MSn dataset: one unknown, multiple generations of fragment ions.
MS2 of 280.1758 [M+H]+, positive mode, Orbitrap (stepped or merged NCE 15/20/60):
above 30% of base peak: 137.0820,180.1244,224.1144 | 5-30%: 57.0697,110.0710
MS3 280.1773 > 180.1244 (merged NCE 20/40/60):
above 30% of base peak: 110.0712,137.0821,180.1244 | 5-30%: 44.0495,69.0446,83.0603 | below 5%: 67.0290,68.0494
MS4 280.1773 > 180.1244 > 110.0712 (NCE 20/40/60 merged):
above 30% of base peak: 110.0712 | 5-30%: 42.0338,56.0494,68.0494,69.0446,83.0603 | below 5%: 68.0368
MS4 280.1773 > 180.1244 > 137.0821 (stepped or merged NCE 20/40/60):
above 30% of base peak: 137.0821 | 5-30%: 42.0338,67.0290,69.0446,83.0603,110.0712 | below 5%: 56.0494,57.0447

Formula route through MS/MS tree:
C13H22N5O2+ -(C5H8O2)-> C8H14N5+ -(C2H5N)-> C6H9N4+
formula: C13H21N5O2
smiles: CC(C)(C)OC(=O)N1CCN(c2ncc(N)cn2)CC1
name: tert-butyl 4-(5-aminopyrimidin-2-yl)piperazine-1-carboxylate
